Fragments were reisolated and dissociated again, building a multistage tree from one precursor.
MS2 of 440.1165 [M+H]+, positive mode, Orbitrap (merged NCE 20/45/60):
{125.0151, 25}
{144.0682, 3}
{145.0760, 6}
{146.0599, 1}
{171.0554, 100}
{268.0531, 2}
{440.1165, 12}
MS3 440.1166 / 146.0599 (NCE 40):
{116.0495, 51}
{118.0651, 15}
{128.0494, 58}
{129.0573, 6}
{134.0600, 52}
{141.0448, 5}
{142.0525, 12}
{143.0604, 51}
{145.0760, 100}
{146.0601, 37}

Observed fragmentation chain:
C26H19ClN3O2+, minus C17H11ClN2O gives C9H8NO+
Formula	C26H18ClN3O2
Name	Entasobulin
Smiles	O=C(Nc1ccc2ncccc2c1)C(=O)c1cn(Cc2ccc(Cl)cc2)c2ccccc12
